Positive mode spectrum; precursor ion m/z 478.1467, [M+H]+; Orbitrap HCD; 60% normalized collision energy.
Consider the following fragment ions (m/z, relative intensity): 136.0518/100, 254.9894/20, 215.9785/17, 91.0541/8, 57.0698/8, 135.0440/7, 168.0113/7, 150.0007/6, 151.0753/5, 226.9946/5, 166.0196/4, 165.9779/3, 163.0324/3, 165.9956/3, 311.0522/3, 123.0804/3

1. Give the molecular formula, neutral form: C22H27N3O5S2
2. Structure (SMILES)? CCCCN1C(SCC(=O)NCc2cccc(OC)c2OC)=NS(=O)(=O)c2ccccc21
